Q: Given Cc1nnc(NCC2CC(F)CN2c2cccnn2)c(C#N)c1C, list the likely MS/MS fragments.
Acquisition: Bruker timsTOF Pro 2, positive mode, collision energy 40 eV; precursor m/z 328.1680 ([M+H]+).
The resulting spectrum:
|| Mass || Relative intensity ||
|| 108.056 || 2 ||
|| 120.058 || 3 ||
|| 132.057 || 5 ||
|| 133.077 || 3 ||
|| 134.072 || 9 ||
|| 149.083 || 2 ||
|| 160.088 || 64 ||
|| 172.088 || 3 ||
|| 180.094 || 100 ||
|| 185.083 || 2 ||
|| 187.099 || 6 ||
|| 213.114 || 20 ||
Ion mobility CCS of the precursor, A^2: 175.9
